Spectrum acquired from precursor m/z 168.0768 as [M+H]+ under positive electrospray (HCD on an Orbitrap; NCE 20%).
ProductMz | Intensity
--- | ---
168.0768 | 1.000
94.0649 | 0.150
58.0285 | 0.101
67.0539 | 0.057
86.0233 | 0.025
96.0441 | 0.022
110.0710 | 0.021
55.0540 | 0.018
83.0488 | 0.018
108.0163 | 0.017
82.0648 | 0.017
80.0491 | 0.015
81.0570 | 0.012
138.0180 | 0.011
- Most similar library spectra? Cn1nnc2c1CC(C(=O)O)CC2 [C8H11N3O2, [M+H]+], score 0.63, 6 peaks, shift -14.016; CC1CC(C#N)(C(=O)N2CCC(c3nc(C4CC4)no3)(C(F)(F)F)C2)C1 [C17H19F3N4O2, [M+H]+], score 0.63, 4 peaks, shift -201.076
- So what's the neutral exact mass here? 167.0695
- Formulas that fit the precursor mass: C7H9N3O2 (+0.3 ppm)
- Which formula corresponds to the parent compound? C7H9N3O2
- 2D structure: O=C(O)Cn1cc(C2CC2)nn1
- What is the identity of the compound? 2-(4-cyclopropyl-1H-1,2,3-triazol-1-yl)acetic acid
